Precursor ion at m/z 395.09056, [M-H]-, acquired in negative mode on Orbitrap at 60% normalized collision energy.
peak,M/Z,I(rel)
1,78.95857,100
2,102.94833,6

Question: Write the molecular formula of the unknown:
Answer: C18H21O8P
Question: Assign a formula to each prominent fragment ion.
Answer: 78.95857 O3P-
Question: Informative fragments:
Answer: 78.95857 = metaphosphate
Question: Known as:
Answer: Fosbretabulin
Question: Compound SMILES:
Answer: COc1ccc(C=Cc2cc(OC)c(OC)c(OC)c2)cc1OP(=O)(O)O
